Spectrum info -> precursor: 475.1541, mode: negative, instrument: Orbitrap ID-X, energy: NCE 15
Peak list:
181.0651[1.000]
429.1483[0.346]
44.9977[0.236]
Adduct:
[M+HCOO]-
Q: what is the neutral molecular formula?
C22H26N2O5S
Losses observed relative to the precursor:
CH2O2 (formic acid from the adduct) to 429.1483
Structural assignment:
C1CC(CNC(=O)C2c3ccccc3Oc3ccccc32)(OC)CCN1S(C)(=O)=O
